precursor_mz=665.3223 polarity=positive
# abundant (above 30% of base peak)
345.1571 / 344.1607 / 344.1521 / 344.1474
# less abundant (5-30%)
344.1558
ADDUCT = [2M+Na]+
NEUTRAL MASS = 321.1653
FORMULA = C17H21F2N3O
PRECURSOR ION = C34H42F4N6NaO2+
INSTRUMENT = Bruker timsTOF Pro 2
COLLISION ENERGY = 20 eV
